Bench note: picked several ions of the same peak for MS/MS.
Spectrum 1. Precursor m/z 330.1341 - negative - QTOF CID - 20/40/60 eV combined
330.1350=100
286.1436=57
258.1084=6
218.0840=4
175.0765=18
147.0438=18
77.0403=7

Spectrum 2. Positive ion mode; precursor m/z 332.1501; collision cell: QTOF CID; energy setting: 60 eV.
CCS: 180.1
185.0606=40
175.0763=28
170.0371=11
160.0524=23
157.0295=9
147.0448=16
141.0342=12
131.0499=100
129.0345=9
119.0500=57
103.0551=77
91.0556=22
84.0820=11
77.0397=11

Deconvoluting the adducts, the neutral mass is 331.1414 from 330.1341 as [M-H]-, 331.1428 from 332.1501 as [M+H]+.
Question: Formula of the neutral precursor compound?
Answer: C18H21NO5
Question: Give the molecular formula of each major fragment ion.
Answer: from the [M-H]- precursor, 286.1436 C17H20NO3-; 218.0840 C12H12NO3-; 175.0765 C11H11O2-; 147.0438 C9H7O2-; 77.0403 C6H5-
Question: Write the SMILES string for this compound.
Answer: O=C(O)C1CCCN(C(=O)C2CC2c2ccc3c(c2)OCCO3)C1
